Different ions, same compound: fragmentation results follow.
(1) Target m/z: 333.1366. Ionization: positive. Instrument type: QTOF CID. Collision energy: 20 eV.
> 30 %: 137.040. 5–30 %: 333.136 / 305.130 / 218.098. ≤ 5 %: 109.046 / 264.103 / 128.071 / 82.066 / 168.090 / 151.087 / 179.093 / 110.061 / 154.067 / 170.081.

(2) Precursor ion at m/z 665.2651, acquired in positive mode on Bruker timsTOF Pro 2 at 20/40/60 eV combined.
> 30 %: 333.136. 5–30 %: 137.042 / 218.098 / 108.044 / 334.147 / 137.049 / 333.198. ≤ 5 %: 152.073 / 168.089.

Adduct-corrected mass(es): 332.1293 from 333.1366 as [M+H]+, 332.1289 from 665.2651 as [2M+H]+.
Q: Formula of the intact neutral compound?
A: C16H17FN4O3
Q: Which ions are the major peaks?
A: from the [2M+H]+ precursor, 333.136 C16H18FN4O3+; 108.044 C6H6NO+
Q: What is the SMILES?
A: Cc1ccc(C(=O)NC2CC(C(=O)O)CC2n2ccnn2)cc1F
